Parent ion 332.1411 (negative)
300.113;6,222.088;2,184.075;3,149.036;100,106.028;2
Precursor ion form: [M-H]-
Give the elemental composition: C20H19N3O2
Fragment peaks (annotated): 300.113 C19H14N3O-; 149.036 C7H5N2O2-
Molecular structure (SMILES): COc1ccc(C)nc1NC(=O)c1cncc(-c2ccc(C)cc2)c1
Which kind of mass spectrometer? Bruker timsTOF Pro 2
Collision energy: 40 eV
CCS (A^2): 192.2
